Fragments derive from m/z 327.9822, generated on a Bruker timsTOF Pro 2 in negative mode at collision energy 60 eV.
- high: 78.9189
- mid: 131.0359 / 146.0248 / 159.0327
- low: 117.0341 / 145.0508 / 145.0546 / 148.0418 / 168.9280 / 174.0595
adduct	[M-H]-
formula	C12H12BrNO5
groups	carboxylic acid; amide; benzene ring; aryl bromide
smiles	CC(C(=O)O)N(C)C(=O)c1cc(Br)c2c(c1)OCO2
name	2-[1-(7-bromo-1,3-dioxaindan-5-yl)-N-methylformamido]propanoic acid
